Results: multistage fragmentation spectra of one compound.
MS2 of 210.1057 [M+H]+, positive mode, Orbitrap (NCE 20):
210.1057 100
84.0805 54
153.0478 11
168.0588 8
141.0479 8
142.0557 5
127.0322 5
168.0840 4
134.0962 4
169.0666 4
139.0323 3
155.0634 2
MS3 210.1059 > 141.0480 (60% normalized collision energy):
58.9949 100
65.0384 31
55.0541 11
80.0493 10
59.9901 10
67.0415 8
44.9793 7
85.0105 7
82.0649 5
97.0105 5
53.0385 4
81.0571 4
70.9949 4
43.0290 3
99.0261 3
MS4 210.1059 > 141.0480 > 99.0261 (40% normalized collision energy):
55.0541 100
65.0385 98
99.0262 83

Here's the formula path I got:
C10H16N3S+ -(C4H7N)-> C6H9N2S+ -(CH2N2)-> C5H7S+
formula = C10H15N3S
smiles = C=CCN1CCc2nc(N)sc2CC1
name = Talipexole
